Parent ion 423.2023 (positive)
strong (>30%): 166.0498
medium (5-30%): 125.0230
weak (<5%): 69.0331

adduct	[M+H]+
formula	C23H26N4O4
fragments	166.0498 C8H8NO3+
groups	amide; methoxy; benzene ring; pyridine; piperidine; pyrimidine
smiles	O=C(c1cn(C)c(=O)cc1OC)N1CCC(Cn2c(C)nc3ccccc3c2=O)CC1
instrument	Orbitrap ID-X
collision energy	NCE 60%
